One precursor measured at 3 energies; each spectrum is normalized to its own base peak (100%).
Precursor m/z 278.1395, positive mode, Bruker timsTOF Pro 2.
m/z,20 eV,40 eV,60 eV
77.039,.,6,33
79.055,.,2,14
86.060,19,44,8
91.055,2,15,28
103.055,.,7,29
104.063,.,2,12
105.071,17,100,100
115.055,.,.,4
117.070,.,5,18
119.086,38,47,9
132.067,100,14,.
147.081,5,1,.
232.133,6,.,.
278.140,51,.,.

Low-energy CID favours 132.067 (C5H10NO3+), whereas high-energy CID favours 105.071 (C8H9+).
{"adduct": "[M+H]+", "fragments": "132.067 C5H10NO3+; 119.086 C9H11+; 117.070 C9H9+; 105.071 C8H9+; 104.063 C8H8+; 103.055 C8H7+; 91.055 C7H7+; 86.060 C4H8NO+", "formula": "C15H19NO4", "smiles": "Cc1ccccc1CCC(=O)N1CCOC(C(=O)O)C1"}
